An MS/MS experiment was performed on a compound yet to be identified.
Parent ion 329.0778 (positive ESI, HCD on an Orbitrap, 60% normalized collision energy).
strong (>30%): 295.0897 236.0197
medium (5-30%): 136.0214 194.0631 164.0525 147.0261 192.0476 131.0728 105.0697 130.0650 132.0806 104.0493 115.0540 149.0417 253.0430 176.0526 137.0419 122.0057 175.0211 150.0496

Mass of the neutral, [M+H]+ basis: 329.0778 - 1.0073 = 328.0705 Da
The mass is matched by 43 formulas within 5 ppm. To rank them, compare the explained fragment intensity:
C17H16N2OS2 +0.4 ppm, 100%
C11H15F3N2O4S +0.2 ppm, 88%
C14H17FN2O2S2 -3.1 ppm, 69%
C9H18ClFN6S2 -0.5 ppm, 60%
C14H14F2N2O3S +3.7 ppm, 58%
Going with C17H16N2OS2 here - most fragments fit it, +0.4 ppm off, RDBE 11.
Formulas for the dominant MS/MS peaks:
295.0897 C17H15N2OS+, loss of hydrogen sulfide (H2S)
253.0430 C14H9N2OS+, loss of C3H8S
236.0197 C11H10NOS2+, loss of C6H7N
Likely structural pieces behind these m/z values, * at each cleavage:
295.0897 *c1nc2sc3c(c2c(=O)n1-c1ccccc1)CC(C)CC3
The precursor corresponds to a C17H16N2OS2 species with structure CC1CCc2sc3nc(S)n(-c4ccccc4)c(=O)c3c2C1.
